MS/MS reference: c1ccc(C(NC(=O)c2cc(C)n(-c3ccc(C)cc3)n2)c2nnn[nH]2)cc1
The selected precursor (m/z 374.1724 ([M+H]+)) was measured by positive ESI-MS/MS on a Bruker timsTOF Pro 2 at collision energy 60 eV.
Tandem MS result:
mz,intensity,formula
199.087,100,C12H11N2O+
156.069,85,C10H8N2+
155.061,41,C10H7N2+
77.039,31,C6H5+
103.055,23,
130.066,16,
144.081,10,
169.076,5,C11H9N2+
102.046,5,
91.054,4,C7H7+
132.081,4,
171.091,4,C11H11N2+
128.050,3,
170.085,3,C11H10N2+
184.062,3,C9H6N5+
129.058,3,
CCS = 197.1
